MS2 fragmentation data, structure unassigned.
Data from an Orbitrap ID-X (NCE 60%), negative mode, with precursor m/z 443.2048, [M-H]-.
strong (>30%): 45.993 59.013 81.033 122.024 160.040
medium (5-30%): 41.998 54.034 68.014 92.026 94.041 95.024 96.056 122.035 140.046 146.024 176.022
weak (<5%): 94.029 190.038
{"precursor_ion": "C21H27N6O5-", "formula": "C21H28N6O5", "rdbe": "11", "groups": "amide; nitro; urea; benzene ring; morpholine; pyrazole", "smiles": "CCC(NC(=O)Nc1cnn(CC(=O)N2CC(C)OC(C)C2)c1)c1cccc([N+](=O)[O-])c1"}
